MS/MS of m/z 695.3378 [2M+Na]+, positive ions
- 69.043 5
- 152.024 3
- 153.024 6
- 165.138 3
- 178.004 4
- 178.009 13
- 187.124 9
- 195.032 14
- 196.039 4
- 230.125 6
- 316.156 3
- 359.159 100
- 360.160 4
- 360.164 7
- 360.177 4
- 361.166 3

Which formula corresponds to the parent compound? C15H24N6OS
Please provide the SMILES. CCc1nnc(NC(=O)NC(C)c2cn(C(C)(C)C)nc2C)s1
MS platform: Bruker timsTOF Pro 2
CE: 40 eV
CCS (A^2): 259.4
